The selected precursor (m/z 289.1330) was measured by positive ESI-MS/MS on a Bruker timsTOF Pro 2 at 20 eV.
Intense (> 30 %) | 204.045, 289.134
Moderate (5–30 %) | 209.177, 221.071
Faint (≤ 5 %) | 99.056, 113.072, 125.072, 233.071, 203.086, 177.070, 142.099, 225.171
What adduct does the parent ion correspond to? [M+H]+. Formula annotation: C11H20N4O3S. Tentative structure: CC1CCCN1S(=O)(=O)N1CC(N2CCNC2=O)C1. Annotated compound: 1-{1-[(2-methylpyrrolidin-1-yl)sulfonyl]azetidin-3-yl}imidazolidin-2-one.
